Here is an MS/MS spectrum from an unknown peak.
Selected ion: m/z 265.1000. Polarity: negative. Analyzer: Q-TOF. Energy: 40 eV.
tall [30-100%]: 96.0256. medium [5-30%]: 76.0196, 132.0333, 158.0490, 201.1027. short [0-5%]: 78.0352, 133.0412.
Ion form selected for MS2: [M-H]-
What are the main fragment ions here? 158.0490 C9H6N2O-; 96.0256 C5H3FN-; 76.0196 C5H2N-
Lost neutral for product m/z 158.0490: C4H8FO2
Top-ranked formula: C13H15FN2O3
Give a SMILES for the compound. c1cc(C(=O)NC2(C(=O)O)CCCCC2)c(F)cn1
